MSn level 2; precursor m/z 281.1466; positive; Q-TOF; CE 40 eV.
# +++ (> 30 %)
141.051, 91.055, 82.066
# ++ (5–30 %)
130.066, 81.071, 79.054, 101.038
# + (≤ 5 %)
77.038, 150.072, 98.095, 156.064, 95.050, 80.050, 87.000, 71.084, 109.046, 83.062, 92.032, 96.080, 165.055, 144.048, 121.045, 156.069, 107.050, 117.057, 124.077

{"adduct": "[M+H-CH3OH]+", "formula": "C16H22F2N2O2", "smiles": "COC1(C)CCN(C(=O)NC(c2ccccc2)C(F)F)CC1"}
